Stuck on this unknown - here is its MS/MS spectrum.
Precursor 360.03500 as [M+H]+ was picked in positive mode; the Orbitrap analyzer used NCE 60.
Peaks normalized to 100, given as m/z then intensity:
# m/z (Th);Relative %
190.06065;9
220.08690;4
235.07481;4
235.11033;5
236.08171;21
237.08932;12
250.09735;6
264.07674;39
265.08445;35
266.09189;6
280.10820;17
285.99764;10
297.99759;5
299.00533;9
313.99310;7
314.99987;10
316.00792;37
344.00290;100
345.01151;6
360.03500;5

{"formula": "C16H14BrN3O2", "groups": "methoxy; aniline nitrogen; benzene ring; pyrimidine; aryl bromide", "smiles": "COc1cc2ncnc(Nc3cccc(Br)c3)c2cc1OC"}
